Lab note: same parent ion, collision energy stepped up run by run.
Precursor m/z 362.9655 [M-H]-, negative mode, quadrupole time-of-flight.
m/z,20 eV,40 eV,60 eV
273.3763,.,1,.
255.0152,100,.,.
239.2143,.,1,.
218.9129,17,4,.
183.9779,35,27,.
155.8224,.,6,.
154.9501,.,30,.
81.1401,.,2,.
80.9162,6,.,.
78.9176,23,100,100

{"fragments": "218.9129 C6H4BrO2S-; 154.9501 C6H4Br-; 78.9176 Br-", "formula": "C11H13BrN2O5S", "smiles": "CNC(=O)CN(C)S(=O)(=O)c1ccc(C(=O)O)c(Br)c1"}
